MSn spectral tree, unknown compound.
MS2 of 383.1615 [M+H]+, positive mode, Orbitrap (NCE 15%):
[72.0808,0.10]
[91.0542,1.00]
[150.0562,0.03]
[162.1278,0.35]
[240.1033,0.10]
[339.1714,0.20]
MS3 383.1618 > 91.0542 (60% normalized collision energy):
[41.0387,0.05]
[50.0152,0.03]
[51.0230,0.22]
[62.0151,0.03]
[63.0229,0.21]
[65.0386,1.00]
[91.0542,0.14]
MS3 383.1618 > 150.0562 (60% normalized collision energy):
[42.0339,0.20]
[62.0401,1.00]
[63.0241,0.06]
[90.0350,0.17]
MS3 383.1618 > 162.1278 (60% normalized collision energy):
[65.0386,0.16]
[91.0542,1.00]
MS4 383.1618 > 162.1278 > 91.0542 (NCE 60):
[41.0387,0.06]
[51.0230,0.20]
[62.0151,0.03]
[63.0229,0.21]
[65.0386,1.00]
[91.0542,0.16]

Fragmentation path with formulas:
C18H24FN2O6+ -(C11H17FN2O6)-> C7H7+
C18H24FN2O6+ -(C13H15NO3)-> C5H9FNO3+
C18H24FN2O6+ -(C7H8FNO6)-> C11H16N+ -(C4H9N)-> C7H7+
Neutral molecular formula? C18H23FN2O6. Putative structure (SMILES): CC(C)C(NC(=O)OCc1ccccc1)C(=O)NC(CC(=O)O)C(=O)CF.
